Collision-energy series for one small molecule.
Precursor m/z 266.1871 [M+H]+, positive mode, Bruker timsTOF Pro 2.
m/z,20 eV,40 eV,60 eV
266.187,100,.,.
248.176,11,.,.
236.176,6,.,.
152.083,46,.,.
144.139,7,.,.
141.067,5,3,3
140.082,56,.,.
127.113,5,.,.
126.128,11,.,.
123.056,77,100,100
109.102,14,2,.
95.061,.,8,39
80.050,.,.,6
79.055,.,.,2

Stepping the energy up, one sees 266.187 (C14H24N3O2+) lose its lead to 123.056 (C6H7N2O+).
fragments	248.176 C14H22N3O+; 152.083 C7H10N3O+; 140.082 C6H10N3O+; 126.128 C8H16N+; 123.056 C6H7N2O+; 109.102 C8H13+; 95.061 C5H7N2+
formula	C14H23N3O2
smiles	c1(CC)nc(C(=O)NCC2CCOC2C(C)C)c[nH]1
